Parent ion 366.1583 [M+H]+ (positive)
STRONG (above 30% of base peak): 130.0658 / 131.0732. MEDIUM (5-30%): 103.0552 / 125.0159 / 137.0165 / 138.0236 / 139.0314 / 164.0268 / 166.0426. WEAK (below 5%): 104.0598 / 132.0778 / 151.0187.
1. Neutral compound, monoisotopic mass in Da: 365.1506
2. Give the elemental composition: C18H24ClN3O3
3. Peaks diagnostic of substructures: 125.0159 = chlorobenzyl
4. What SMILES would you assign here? CC1(C)COC(c2ccccc2Cl)CN1CC(=O)N1CCNC(=O)C1
5. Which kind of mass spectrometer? Bruker timsTOF Pro 2
6. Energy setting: 60 eV
7. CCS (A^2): 190.0
